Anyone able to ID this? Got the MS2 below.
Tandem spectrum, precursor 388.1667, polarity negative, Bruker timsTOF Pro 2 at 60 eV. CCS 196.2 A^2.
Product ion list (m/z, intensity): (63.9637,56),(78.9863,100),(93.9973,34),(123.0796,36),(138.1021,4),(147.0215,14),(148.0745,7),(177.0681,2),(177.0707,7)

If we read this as [M+HCOO]-, the neutral should be 388.1667 - 44.9982 = 343.1685 Da.
45 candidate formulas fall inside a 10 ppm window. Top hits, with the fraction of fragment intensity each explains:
C11H26FN5O4S -1.3 ppm, 100%
C14H25N5O3S +2.0 ppm, 97%
C12H22FN9S -5.2 ppm, 100%
Tie-break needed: C14H25N5O3S = C12H22FN9S on fragment coverage. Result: C14H25N5O3S (+2.0 ppm, RDBE 5).
How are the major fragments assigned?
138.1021 C7H12N3-, loss of C8H14N2O5S
93.9973 CH4NO2S-, loss of C14H22N4O3
78.9863 CH3O2S-, loss of C14H23N5O3
63.9637 O2S-, loss of C15H26N5O3
Fragments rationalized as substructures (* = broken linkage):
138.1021 *Nc1cn(C)nc1C(C)C
93.9973 *N(*)S(C)(=O)=O
78.9863 *S(C)(=O)=O
So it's CC(C)c1nn(C)cc1NC(=O)NC1CCN(S(C)(=O)=O)CC1, which fits C14H25N5O3S.
